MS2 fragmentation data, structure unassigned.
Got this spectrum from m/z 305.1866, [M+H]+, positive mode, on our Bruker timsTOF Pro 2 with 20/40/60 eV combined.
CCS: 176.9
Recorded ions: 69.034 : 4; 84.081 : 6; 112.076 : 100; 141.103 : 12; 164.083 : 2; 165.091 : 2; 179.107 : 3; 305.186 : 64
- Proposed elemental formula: C17H24N2O3
- Structure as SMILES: COc1cc2c(cc1OC)CN(CCN1CCCC1=O)CC2
